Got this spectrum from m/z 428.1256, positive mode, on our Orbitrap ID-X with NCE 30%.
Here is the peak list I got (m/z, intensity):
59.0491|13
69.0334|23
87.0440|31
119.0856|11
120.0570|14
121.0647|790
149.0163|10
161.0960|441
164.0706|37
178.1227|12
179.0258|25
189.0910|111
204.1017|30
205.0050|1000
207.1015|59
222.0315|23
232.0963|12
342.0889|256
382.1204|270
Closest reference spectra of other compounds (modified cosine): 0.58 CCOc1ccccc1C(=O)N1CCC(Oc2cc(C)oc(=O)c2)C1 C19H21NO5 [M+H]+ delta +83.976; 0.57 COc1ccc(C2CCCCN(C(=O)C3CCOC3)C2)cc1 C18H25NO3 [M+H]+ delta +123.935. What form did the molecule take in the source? [M+H]+. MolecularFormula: C23H22ClNO5. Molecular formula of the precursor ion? C23H23ClNO5+. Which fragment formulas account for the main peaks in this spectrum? 382.1204 C22H21ClNO3+; 342.0889 C19H17ClNO3+; 205.0050 C11H6ClO2+; 161.0960 C11H13O+; 121.0647 C8H9O+. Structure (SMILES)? c1(-c2ccc(Cl)cc2)ccc(C(=O)NCCc2ccc(OC(C)(C)C(=O)O)cc2)o1.
